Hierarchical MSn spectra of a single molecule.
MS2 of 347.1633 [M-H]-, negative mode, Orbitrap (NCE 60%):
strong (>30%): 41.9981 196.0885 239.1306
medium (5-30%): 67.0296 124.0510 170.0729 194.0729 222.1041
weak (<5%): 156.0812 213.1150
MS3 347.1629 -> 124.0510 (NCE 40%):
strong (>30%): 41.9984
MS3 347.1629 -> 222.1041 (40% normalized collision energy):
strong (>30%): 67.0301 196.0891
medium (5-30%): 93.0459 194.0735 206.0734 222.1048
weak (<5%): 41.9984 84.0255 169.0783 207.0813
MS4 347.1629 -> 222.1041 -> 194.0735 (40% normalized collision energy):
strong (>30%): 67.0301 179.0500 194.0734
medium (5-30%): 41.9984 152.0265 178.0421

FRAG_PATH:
C16H20FN6O2- -(C11H14FN3O)-> C5H6N3O-
formula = C16H21FN6O2
smiles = c1(F)c(C(C)C)nc(N2CCN(C(=O)Cn3cccn3)CC2)[nH]c1=O
